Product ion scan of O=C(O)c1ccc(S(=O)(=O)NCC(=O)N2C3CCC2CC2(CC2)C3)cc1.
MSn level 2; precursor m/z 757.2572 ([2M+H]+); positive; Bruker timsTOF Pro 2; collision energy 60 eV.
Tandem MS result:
79.0541:0.19;
121.1026:0.87;
138.1284:1.00;
164.1062:0.22
CCS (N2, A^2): 279.0
